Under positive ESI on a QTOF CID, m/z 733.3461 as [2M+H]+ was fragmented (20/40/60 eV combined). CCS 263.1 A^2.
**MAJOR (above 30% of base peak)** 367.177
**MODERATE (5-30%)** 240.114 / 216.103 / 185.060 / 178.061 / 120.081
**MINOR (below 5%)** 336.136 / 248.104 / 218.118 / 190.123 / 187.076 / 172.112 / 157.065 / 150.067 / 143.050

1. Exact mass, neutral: 366.1692
2. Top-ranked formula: C20H22N4O3
3. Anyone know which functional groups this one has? amide, lactam, benzene ring, pyrimidine
4. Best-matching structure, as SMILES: CN1C(=O)CCC(C(=O)N2CCc3nc[nH]c(=O)c3C2)C1c1ccccc1
